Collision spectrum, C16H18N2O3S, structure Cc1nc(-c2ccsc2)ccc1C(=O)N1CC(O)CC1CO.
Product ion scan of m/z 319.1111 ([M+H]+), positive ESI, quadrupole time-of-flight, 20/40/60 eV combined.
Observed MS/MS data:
**abundant (>30%)** 174.038 [C10H8NS+], 202.033 [C11H8NOS+], 319.112 [C16H19N2O3S+]
**less abundant (5-30%)** 147.027, 173.030 [C10H7NS+]
**low abundance (<5%)** 130.066, 140.050, 204.049 [C11H10NOS+]
